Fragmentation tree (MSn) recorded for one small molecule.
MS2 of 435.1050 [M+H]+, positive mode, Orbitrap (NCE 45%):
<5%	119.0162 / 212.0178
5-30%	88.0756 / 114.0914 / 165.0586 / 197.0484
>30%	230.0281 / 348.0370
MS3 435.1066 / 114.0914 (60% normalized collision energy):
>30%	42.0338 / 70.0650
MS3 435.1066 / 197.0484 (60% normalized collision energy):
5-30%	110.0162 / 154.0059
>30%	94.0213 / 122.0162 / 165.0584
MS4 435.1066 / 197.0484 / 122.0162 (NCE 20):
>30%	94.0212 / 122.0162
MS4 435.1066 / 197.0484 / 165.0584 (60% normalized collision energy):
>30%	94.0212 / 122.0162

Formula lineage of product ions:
C17H24FN2O6S2+, minus C11H12FNO5S2 gives C6H12NO+
What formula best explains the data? C17H23FN2O6S2
Assigned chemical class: Benzoic acids and derivatives
Elucidated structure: O=C(NCCN1CCOCC1)c1cc(S(=O)(=O)C2CCS(=O)(=O)C2)ccc1F
Compound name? 5-[(1,1-dioxidotetrahydro-3-thienyl)sulfonyl]-2-fluoro-N-[2-(4-morpholinyl)ethyl]benzamide
